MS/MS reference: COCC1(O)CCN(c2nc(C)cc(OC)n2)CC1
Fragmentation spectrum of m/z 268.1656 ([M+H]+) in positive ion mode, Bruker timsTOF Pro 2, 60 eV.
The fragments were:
Medium:
77.039, 83.024, 93.045 [C5H5N2+], 94.066 [C6H8N+], 96.045 [C5H6NO+], 107.061 [C6H7N2+], 124.063 [C6H8N2O+], 138.067 [C6H8N3O+], 152.083 [C7H10N3O+], 202.098 [C11H12N3O+], 206.129 [C11H16N3O+]
Large:
123.056 [C6H7N2O+]
CCS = 162.8
